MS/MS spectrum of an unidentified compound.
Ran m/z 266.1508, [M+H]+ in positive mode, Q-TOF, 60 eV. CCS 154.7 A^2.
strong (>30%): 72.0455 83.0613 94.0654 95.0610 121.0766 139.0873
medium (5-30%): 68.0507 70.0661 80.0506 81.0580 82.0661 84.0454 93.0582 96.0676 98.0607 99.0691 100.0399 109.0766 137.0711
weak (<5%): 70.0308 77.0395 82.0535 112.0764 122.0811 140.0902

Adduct [M+H]+ -> M = 266.1508 - 1.0073 = 265.1435 Da
Neutral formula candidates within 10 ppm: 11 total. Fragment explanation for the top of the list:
C13H19N3O3 +3.3 ppm, 65%
C11H21F2N3S +4.1 ppm, 32%
C11H16FN7 -6.0 ppm, 45%
C7H20N7O2P +7.2 ppm, 58%
Preferred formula C13H19N3O3 -- +3.3 ppm, RDBE 6, strongest fragment support.
Reading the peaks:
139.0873 C7H11N2O+, loss of C6H9NO2
121.0766 C7H9N2+, loss of C6H11NO3
95.0610 C5H7N2+, loss of C8H13NO3
83.0613 C4H7N2+, loss of C9H13NO3
72.0455 C3H6NO+, loss of C10H14N2O2
With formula C13H19N3O3, the structure that explains the spectrum is Cc1cnn(CC2CN(C3CCOC3=O)CCO2)c1.
